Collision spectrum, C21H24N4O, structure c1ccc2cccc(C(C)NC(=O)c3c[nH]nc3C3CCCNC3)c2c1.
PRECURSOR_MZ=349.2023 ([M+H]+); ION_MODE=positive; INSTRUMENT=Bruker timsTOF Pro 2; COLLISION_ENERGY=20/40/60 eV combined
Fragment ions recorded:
MODERATE | 129.0703 [C10H9+], 133.0766 [C8H9N2+], 153.0704 [C12H9+], 154.0778 [C12H10+], 195.1247 [C9H15N4O+]
INTENSE | 155.0858 [C12H11+], 178.0981 [C9H12N3O+], 349.2033 [C21H25N4O+]
